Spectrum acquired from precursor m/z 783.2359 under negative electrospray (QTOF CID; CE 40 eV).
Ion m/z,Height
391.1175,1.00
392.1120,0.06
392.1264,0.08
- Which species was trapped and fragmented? [2M-H]-
- Molecular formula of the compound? C19H24N2O3S2
